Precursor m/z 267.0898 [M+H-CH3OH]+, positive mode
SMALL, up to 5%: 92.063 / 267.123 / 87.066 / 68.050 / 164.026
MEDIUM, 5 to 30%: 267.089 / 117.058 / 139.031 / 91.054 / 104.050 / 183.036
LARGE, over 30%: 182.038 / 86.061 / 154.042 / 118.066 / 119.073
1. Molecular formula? C14H19ClN2O3
2. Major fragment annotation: 182.038 C9H9ClNO+; 154.042 C8H9ClN+; 86.061 C4H8NO+
3. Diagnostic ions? 91.054 = benzyl/tropylium
4. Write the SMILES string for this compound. COC(CNC(=O)C1COCCN1)c1ccccc1Cl
5. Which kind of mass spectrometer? Bruker timsTOF Pro 2
6. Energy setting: stepped 20/40/60 eV
7. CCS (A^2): 156.3
